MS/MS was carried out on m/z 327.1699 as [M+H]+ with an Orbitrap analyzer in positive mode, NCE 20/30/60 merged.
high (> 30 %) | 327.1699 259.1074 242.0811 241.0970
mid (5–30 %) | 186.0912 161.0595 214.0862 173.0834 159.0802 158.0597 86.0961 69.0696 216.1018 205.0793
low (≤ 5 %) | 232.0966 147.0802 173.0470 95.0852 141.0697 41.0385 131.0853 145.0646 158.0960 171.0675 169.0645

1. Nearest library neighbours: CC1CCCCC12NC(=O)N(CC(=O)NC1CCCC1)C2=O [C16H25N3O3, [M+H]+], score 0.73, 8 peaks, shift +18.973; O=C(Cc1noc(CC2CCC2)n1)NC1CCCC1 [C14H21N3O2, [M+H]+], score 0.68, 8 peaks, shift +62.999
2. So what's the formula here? C19H22N2O3
3. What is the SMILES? CC1Cc2cc(-c3cc(CC(=O)NC4CCCC4)no3)ccc2O1
